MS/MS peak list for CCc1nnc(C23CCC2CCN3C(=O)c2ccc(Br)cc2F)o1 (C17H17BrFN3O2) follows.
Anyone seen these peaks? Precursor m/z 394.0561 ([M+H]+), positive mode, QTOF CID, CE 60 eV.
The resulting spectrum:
peakList:
  200.935: 100  # C7H3BrFO+
  172.940: 42  # C6H3BrF+
  94.022: 6  # C6H3F+
Ion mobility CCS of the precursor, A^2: 182.9
